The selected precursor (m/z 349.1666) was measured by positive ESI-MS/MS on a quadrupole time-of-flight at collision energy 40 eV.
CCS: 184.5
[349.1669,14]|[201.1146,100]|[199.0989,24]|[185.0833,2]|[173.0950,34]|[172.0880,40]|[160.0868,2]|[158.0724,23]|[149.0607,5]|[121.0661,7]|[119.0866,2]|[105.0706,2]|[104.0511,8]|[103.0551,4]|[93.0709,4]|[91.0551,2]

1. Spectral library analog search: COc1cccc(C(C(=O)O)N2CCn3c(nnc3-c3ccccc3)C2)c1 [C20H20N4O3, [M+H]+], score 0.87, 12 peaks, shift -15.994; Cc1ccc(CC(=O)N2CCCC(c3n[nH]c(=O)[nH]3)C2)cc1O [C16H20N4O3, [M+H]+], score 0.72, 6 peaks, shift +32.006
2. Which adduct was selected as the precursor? [M+H]+
3. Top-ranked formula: C20H20N4O2
4. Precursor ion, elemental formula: C20H21N4O2+
5. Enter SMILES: c1(-c2ccccc2)nnc2n1CCN(C(C(=O)O)c1ccccc1C)C2
6. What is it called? 2-(2-methylphenyl)-2-{3-phenyl-5H,6H,7H,8H-[1,2,4]triazolo[4,3-a]pyrazin-7-yl}acetic acid
